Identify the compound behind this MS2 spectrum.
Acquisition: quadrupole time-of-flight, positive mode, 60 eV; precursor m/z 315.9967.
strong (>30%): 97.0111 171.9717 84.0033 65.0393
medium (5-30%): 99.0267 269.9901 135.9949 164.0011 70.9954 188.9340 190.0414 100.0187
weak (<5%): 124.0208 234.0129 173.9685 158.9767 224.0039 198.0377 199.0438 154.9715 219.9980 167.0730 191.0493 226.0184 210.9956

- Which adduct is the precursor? [M+H]+
- Predicted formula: C13H11Cl2NO2S
- Top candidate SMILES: CC(C)(C(=O)O)c1csc(-c2c(Cl)cccc2Cl)n1
- So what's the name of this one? 2-[2-(2,6-dichlorophenyl)-1,3-thiazol-4-yl]-2-methylpropanoic acid
